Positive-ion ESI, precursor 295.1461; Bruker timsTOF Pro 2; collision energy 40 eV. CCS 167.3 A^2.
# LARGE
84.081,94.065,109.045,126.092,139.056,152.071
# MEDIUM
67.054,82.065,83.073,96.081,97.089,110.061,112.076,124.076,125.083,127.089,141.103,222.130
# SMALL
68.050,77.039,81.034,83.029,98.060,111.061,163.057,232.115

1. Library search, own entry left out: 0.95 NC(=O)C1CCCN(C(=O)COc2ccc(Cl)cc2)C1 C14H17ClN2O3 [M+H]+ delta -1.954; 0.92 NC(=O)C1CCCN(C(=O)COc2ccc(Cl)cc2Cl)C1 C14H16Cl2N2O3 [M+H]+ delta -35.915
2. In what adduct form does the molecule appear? [M+H]+
3. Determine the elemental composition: C15H19FN2O3
4. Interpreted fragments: 139.056 C8H8FO+; 109.045 C7H6F+; 94.065 C6H8N+
5. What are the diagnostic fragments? 109.045 = fluorobenzyl, 84.081 = tetrahydropyridinium (piperidine type)
6. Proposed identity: 1-[2-(5-fluoro-2-methylphenoxy)acetyl]piperidine-3-carboxamide
7. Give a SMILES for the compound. C1C(C(N)=O)CCCN1C(=O)COc1cc(F)ccc1C
